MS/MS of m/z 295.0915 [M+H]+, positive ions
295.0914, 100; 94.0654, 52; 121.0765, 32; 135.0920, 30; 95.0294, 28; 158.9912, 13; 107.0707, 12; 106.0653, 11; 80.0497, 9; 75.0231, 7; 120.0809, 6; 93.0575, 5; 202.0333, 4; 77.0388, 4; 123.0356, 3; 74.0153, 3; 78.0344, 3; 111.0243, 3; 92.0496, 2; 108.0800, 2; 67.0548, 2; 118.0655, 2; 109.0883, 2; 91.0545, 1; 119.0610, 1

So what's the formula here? C14H15FN2O2S. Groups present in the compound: sulfonamide; benzene ring; aryl fluoride. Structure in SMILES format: CC1c2cccn2CCN1S(=O)(=O)c1ccccc1F. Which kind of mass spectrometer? Bruker timsTOF Pro 2. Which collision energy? 20/40/60 eV combined. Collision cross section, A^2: 160.0.
